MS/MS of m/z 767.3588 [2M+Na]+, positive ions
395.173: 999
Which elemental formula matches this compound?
C24H24N2O2
Which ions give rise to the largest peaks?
395.173 C24H24N2NaO2+
MS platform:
Bruker timsTOF Pro 2
Energy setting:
60 eV
Collision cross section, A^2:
281.1
